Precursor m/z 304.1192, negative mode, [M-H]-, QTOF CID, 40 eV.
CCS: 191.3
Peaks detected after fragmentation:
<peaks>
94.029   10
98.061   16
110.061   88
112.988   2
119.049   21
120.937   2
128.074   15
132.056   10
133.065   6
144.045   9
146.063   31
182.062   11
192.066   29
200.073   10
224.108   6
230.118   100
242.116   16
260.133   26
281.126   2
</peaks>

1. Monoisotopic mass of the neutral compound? 305.1263
2. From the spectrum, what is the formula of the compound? C16H19NO5
3. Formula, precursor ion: C16H18NO5-
4. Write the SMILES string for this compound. O=C(CC1CCCO1)NC(C(=O)O)c1ccc2c(c1)CCO2
